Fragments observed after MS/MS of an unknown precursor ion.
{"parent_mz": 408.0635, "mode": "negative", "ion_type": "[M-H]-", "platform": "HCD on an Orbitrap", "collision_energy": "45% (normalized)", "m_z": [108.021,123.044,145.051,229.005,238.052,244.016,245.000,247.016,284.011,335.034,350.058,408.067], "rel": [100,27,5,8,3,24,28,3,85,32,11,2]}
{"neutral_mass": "409.0717", "precursor_ion": "C22H15ClNO5-", "fragments": "350.058 C20H13ClNO3-; 284.011 C15H7ClNO3-; 244.016 C13H7ClNO2-; 229.005 C13H6ClO2-; 123.044 C7H7O2-", "formula": "C22H16ClNO5", "rdbe": "15", "groups": "amide, methoxy, benzene ring, aryl chloride", "smiles": "COc1ccc(OCC(=O)Nc2ccc3c(=O)c4cccc(Cl)c4oc3c2)cc1"}
